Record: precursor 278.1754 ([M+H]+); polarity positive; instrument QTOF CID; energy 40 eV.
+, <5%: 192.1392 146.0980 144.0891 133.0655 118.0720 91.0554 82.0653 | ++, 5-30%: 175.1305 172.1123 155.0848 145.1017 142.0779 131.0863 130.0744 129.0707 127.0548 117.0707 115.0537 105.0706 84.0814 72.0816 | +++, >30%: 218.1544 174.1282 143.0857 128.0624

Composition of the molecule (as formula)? C16H23NO3. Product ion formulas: 218.1544 C14H20NO+; 174.1282 C12H16N+; 143.0857 C11H11+; 129.0707 C10H9+; 128.0624 C10H8+. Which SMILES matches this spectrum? COC(C)C(=O)N1CCC(c2ccccc2CO)CC1.
